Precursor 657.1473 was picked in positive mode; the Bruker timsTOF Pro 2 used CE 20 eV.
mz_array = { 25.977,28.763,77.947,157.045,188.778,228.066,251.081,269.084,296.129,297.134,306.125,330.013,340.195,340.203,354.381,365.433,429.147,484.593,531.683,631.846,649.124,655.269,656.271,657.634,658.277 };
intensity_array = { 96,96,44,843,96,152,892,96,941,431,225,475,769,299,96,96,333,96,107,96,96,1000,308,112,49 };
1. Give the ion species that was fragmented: [2M+H]+
2. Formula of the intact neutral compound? C14H14F2N2O3S
3. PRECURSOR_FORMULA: C28H29F4N4O6S2+
4. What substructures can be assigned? aniline nitrogen; sulfonamide; benzene ring
5. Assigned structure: NS(=O)(=O)c1ccc(NCc2ccc(OC(F)F)cc2)cc1
